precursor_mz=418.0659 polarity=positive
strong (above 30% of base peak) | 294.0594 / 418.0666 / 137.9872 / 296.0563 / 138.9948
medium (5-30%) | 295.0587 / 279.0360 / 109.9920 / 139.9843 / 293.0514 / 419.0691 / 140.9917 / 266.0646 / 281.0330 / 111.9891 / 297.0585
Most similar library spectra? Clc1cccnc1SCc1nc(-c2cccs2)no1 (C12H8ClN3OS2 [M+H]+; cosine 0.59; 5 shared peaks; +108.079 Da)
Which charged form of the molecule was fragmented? [M+H]+
exact_mass_neutral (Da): 417.0584
Formula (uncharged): C16H20ClN3O4S2
Main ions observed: 293.0514 C14H14ClN2OS+; 279.0360 C13H12ClN2OS+; 138.9948 C7H4ClO+; 109.9920 CH4NO3S+
Present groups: amide; sulfonamide; benzene ring; thiazole; aryl chloride
Translate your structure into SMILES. CON(C)S(=O)(=O)c1cc(C(=O)Nc2nc(C(C)(C)C)cs2)ccc1Cl
MS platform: Bruker timsTOF Pro 2
Which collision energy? stepped 20/40/60 eV
Collision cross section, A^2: 199.3
